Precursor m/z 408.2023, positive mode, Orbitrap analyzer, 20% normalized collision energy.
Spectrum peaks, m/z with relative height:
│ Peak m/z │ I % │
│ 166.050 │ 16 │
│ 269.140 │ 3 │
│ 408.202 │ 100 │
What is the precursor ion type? [M+H]+
What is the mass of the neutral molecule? 407.1957
Formula: C22H25N5O3
Proposed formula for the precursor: C22H26N5O3+
Detected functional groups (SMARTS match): amide; methoxy; benzene ring; pyridine; pyrrolidine; imidazole
Q: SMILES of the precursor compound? COc1cc(=O)n(C)cc1C(=O)N1CC2CN(c3nc4ccccc4n3C)CC2C1
